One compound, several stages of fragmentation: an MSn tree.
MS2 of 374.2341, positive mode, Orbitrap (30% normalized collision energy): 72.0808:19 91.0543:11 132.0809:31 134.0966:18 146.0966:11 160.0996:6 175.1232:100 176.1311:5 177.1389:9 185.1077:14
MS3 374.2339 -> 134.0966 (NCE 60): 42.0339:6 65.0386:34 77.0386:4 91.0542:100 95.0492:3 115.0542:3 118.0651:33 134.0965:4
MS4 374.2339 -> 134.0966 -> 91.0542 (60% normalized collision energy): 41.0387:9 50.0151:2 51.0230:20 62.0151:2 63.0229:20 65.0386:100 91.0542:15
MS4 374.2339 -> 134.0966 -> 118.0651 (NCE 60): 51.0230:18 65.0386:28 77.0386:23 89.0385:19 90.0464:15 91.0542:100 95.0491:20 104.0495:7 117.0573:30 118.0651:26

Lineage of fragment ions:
C23H28N5+ -(C14H16N4)-> C9H12N+ -(C2H5N)-> C7H7+
C23H28N5+ -(C14H16N4)-> C9H12N+ -(CH4)-> C8H8N+
What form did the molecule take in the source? [M+H]+. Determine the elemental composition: C23H27N5. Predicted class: Pyrazoles. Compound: SANT-1. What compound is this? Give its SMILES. c1cccc(CN2CCN(N=Cc3c(C)nn(-c4ccccc4)c3C)CC2)c1.
